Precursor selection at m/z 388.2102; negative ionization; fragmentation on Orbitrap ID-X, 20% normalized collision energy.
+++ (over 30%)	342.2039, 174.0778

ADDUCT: [M+HCOO]-
FORMULA: C17H25N7O
NEUTRAL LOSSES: CH2O2 (formic acid from the adduct) to 342.2039
SMILES: Cc1nnnn1-c1cccc(NC(=O)NCCN2CCC(C)CC2)c1
